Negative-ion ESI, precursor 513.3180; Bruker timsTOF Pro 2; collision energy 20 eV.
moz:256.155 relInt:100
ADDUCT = [2M-H]-
NEUTRAL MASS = 257.1627
FORMULA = C13H23NO4
